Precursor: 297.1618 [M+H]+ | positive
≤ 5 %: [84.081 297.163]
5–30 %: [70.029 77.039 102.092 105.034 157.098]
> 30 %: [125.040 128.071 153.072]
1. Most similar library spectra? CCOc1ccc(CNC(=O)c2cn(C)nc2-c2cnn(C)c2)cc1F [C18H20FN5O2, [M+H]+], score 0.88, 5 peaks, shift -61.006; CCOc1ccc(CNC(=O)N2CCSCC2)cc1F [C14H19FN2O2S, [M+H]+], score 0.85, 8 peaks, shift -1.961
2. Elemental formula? C15H21FN2O3
3. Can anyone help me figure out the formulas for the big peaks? 153.072 C9H10FO+; 128.071 C6H10NO2+; 125.040 C7H6FO+
4. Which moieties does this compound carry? urea, benzene ring, morpholine, aryl fluoride
5. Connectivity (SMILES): CCOc1ccc(CNC(=O)N2CCOC(C)C2)cc1F
6. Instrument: Bruker timsTOF Pro 2
7. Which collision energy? 20/40/60 eV combined
8. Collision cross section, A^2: 173.4
